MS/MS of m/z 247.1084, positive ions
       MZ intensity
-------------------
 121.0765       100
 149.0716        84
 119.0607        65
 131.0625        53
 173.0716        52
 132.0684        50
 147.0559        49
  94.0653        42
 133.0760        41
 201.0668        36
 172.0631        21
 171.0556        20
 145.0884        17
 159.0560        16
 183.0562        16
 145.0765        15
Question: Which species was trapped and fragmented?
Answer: [M+H]+
Question: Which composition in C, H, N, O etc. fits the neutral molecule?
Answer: C13H14N2O3
Question: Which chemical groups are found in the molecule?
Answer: amide; lactam; benzene ring
Question: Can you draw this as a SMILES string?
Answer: O=C1CN(C(=O)C2CCOC2)c2ccccc2N1
Question: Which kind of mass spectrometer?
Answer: Bruker timsTOF Pro 2
Question: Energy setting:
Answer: 40 eV
Question: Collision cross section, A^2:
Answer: 153.2
